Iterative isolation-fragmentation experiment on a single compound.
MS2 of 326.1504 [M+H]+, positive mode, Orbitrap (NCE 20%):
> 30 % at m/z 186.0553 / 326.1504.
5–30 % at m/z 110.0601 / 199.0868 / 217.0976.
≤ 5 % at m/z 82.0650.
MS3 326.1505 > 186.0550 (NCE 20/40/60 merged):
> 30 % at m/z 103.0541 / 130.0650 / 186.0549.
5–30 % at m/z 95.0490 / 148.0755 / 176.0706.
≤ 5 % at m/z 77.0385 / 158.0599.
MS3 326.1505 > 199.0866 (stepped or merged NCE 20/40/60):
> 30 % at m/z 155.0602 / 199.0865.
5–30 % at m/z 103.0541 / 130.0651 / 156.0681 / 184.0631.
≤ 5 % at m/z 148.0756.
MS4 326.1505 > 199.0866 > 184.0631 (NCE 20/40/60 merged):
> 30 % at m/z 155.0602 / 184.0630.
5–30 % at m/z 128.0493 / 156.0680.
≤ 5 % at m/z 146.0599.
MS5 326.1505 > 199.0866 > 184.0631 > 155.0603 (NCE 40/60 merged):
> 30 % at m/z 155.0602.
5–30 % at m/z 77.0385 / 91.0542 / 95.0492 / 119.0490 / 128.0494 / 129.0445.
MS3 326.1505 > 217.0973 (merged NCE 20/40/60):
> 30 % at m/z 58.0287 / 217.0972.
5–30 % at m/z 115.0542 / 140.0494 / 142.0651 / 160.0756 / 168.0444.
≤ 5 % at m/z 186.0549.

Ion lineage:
C18H20N3O3+ -(C7H12N2O)-> C11H8NO2+
C18H20N3O3+ -(C6H9NO2)-> C12H11N2O+ -(CH3)-> C11H8N2O+ -(CHO)-> C10H7N2+
C18H20N3O3+ -(C6H7NO)-> C12H13N2O2+
{"formula": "C18H19N3O3", "smiles": "CCc1nocc1CN(C)C(=O)c1ccc2c(C)cc(=O)[nH]c2c1"}
